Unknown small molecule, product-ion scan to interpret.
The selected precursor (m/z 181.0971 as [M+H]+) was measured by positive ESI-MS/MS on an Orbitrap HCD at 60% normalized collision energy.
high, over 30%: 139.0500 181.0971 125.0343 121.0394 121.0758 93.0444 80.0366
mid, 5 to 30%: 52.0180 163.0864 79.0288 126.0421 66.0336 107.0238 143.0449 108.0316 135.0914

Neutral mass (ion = [M+H]+): 181.0971 - 1.0073 = 180.0898 Da.
5 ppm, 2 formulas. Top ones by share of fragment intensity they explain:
C9H12N2O2 -0.3 ppm, 97%
C4H13ClN6 +4.5 ppm, 0%
Peak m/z 121.0758 is consistent with C7H9N2+, a subformula of C9H12N2O2 but not of C4H13ClN6.
On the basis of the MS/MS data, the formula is C9H12N2O2 (-0.3 ppm; 5 rings and double bonds).
Fragments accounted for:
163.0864 C9H11N2O+, loss of water (H2O)
139.0500 C6H7N2O2+, loss of C3H6
126.0421 C5H6N2O2+, loss of C4H7
125.0343 C5H5N2O2+, loss of C4H8
121.0758 C7H9N2+, loss of C2H4O2
121.0394 C6H5N2O+, loss of C3H8O
93.0444 C5H5N2+, loss of C4H8O2
80.0366 C4H4N2+, loss of C5H9O2
79.0288 C4H3N2+, loss of C5H10O2
Likely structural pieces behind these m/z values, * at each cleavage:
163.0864 *C(=O)c1cn2c(n1)CCC(C)C2
121.0758 *c1cn2c(n1)CCC(*)C2
Record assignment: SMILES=CC1CCc2nc(C(=O)O)cn2C1; formula=C9H12N2O2
